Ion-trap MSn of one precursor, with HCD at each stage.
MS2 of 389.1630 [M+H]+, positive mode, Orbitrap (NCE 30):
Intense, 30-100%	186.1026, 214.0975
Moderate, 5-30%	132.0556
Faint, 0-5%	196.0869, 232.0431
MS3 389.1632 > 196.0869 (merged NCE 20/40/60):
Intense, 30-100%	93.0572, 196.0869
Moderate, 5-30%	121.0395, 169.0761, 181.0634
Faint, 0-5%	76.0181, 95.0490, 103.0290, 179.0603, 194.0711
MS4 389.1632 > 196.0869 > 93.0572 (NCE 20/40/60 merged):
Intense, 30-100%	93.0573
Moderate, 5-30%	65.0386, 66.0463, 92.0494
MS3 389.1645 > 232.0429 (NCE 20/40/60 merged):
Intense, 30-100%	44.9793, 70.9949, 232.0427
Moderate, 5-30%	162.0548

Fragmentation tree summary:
C19H25N4O3S+ -(C7H15NO3S)-> C12H10N3+ -(C6H3N2)-> C6H7N+
Question: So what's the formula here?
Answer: C19H24N4O3S
Question: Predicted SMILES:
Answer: N#Cc1ccc(N2CCC(C(=O)N(C3CC3)C3CCS(=O)(=O)C3)CC2)nc1
